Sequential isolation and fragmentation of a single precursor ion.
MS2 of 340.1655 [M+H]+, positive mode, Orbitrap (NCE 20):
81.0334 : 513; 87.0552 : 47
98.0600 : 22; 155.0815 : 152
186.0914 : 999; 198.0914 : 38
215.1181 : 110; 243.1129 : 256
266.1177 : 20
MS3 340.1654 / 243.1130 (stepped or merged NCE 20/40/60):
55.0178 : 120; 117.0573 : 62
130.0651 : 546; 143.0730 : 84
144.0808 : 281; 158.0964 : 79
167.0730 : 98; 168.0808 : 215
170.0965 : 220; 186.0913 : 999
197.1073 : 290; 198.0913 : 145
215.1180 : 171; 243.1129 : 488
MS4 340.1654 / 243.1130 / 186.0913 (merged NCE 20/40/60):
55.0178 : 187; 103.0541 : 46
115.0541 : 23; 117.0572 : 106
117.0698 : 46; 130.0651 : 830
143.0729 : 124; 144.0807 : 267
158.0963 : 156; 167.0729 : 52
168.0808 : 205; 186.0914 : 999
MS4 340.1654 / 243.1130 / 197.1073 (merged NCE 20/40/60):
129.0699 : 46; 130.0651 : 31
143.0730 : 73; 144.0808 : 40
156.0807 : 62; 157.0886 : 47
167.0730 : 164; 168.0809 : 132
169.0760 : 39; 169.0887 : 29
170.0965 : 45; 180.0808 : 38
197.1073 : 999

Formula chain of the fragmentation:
C19H22N3O3+, minus C5H7NO gives C14H15N2O2+, minus C2H3NO gives C12H12NO+
C19H22N3O3+, minus C5H7NO gives C14H15N2O2+, minus CH2O2 gives C13H13N2+
FORMULA	C19H21N3O3
SMILES	O=C(CCCc1c[nH]c2ccccc12)NCC(=O)NCc1ccco1
NAME	N-({[(furan-2-yl)methyl]carbamoyl}methyl)-4-(1H-indol-3-yl)butanamide
